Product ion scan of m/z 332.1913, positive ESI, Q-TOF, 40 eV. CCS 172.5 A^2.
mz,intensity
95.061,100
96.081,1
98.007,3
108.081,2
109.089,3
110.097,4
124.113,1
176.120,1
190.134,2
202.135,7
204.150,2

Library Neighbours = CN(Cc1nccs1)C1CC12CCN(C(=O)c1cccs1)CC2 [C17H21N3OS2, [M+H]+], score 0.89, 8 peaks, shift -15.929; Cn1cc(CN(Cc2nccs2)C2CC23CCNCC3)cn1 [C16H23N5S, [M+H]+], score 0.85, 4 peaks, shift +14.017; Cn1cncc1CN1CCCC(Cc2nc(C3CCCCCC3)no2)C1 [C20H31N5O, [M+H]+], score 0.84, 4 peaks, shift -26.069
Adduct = [M+H]+
Neutral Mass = 331.1831
Formula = C17H25N5S
Fragments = 202.135 C12H16N3+, 110.097 C7H12N+, 109.089 C7H11N+, 98.007 C4H4NS+, 95.061 C5H7N2+
Rdbe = 8
Smiles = CN(Cc1nccs1)C1CC12CCN(Cc1ccnn1C)CC2
Name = N-methyl-6-[(1-methyl-1H-pyrazol-5-yl)methyl]-N-[(1,3-thiazol-2-yl)methyl]-6-azaspiro[2.5]octan-1-amine
